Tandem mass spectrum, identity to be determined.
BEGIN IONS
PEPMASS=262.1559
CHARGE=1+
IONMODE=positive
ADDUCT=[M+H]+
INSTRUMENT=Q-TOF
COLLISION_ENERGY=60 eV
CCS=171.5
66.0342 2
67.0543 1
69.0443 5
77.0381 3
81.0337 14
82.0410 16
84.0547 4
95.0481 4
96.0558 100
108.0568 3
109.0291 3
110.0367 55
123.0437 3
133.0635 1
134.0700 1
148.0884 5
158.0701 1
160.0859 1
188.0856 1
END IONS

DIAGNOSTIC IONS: 77.0381 = phenyl
FORMULA: C14H19N3O2
SMILES: CC(C)COc1ccc(OCc2ncnn2C)cc1
NAME: 1-methyl-5-{[4-(2-methylpropoxy)phenoxy]methyl}-1H-1,2,4-triazole
